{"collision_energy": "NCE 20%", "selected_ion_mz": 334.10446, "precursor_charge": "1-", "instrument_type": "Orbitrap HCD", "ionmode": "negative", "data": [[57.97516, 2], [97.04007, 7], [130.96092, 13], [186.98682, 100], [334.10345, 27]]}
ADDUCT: [M-H]-
NEUTRAL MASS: 335.1126
CANDIDATE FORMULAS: C10H24Cl2FN5S (+1.2 ppm), C16H21N3OS2 (-2.6 ppm), C10H20F3N3O4S (-2.8 ppm), C9H23Cl2N5O4 (-2.9 ppm), C12H18FN3O7 (-3.4 ppm); 33 CHNOPSFCl formulas within 5 ppm
FORMULA: C16H21N3OS2
FRAGMENTS: 186.98682 C5H5N3OS2-, 130.96092 C2HN3S2-
SMILES: CCC(=O)Nc1nnc(SCc2ccc(C(C)(C)C)cc2)s1
